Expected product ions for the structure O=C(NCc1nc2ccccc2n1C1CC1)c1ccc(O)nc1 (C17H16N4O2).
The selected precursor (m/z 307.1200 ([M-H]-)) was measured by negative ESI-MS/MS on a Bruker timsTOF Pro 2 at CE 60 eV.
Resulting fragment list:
149.0364 28; 122.0247 27; 119.0254 33; 117.0457 212; 94.0308 999
93.0228 434; 91.0321 46
CCS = 181.0
